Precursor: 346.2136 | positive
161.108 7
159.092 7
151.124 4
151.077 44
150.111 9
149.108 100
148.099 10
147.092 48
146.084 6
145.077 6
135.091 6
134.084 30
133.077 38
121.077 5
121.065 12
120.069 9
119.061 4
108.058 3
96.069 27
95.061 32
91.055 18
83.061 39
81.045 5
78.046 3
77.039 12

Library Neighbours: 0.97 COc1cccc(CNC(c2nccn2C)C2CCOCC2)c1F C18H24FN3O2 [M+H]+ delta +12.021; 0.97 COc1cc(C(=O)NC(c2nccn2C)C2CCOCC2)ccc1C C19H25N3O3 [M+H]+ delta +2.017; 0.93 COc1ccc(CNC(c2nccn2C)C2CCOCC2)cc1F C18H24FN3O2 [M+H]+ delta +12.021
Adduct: [M+H]+
Neutral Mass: 345.2052
Candidate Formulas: C16H28FN3O4 (-0.2 ppm), C9H28FN9O2S (-2.2 ppm), C19H27N3O3 (+3.1 ppm); 26 CHNOPSFCl formulas within 10 ppm
Formula: C19H27N3O3
Fragments: 151.077 C9H11O2+; 149.108 C9H13N2+; 147.092 C9H11N2+; 134.084 C8H10N2+; 133.077 C8H9N2+; 96.069 C5H8N2+; 95.061 C5H7N2+; 83.061 C4H7N2+
Diagnostic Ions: 91.055 = benzyl/tropylium, 77.039 = phenyl
Rdbe: 8
Smiles: COc1cc(CNC(c2nccn2C)C2CCOCC2)cc(OC)c1
Instrument: Bruker timsTOF Pro 2
Collision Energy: 60 eV
Ccs: 180.2
